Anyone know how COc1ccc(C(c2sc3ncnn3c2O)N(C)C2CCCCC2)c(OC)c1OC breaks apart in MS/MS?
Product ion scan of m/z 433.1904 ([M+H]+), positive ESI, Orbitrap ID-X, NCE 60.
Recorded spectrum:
83.085 37 C6H11+
114.127 52 C7H16N+
177.054 100 C10H9O3+
191.070 91 C11H11O3+
205.049 68
220.073 44
234.045 50
262.027 56
